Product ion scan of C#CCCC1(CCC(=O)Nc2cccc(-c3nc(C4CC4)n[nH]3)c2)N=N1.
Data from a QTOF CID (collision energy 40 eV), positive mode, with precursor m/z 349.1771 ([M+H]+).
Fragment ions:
77.039	33
91.055	21
117.046	26
119.061	23
172.087	16
173.095	20
184.087	100
199.098	80
200.106	83
201.114	96
227.093	24
241.109	27
